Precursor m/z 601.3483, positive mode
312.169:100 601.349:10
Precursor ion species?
[2M+Na]+
What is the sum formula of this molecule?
C16H23N3O2
Write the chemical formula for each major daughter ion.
312.169 C16H23N3NaO2+
Number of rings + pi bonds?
7
Which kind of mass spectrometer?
Bruker timsTOF Pro 2
CE:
20 eV
CCS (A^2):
257.6
